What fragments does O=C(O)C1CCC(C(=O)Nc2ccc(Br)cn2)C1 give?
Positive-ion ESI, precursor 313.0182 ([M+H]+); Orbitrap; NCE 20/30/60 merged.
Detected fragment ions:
67.0539=100% / 172.9708=99% / 295.0078=97% / 313.0184=82% / 173.9547=19% / 198.9499=18% / 267.0126=18% / 141.0546=16% / 249.0020=15% / 95.0489=12% / 113.0596=10% / 94.0522=8%
